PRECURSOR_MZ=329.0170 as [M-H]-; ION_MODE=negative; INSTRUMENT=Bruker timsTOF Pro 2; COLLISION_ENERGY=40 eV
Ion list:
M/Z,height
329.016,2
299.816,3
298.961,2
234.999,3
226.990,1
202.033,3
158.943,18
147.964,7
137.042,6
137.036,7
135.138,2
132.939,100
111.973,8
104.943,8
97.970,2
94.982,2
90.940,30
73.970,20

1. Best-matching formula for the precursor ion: C13H11ClFN2O3S-
2. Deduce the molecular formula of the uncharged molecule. C13H12ClFN2O3S
3. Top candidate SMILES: COc1cccc(F)c1C(C)NC(=O)c1snc(O)c1Cl
4. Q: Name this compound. 4-chloro-N-[1-(2-fluoro-6-methoxyphenyl)ethyl]-3-hydroxy-1,2-thiazole-5-carboxamide
